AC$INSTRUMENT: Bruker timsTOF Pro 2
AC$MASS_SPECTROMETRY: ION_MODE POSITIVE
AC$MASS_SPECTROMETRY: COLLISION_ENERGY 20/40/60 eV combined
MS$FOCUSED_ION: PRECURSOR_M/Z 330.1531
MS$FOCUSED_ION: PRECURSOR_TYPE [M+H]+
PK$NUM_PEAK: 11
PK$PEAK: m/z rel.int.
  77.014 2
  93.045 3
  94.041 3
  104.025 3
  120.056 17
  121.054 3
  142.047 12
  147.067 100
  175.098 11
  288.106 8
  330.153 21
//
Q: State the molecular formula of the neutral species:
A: C17H17F2N5
Q: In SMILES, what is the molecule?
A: CC1CCN(c2ccc(F)cc2F)CCN1c1cnc(C#N)cn1
